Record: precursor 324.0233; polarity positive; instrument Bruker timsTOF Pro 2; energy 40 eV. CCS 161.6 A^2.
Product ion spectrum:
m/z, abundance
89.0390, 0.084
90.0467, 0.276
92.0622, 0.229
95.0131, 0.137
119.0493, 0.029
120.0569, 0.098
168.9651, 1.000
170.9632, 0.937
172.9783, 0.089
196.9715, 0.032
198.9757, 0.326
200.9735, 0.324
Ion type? [M+H]+. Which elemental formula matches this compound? C14H14BrNO3. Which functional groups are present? amide; methoxy; benzene ring; furan; aryl bromide. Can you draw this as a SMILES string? COc1ccc(Br)cc1CN(C)C(=O)c1ccco1. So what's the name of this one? N-[(5-bromo-2-methoxyphenyl)methyl]-N-methylfuran-2-carboxamide.
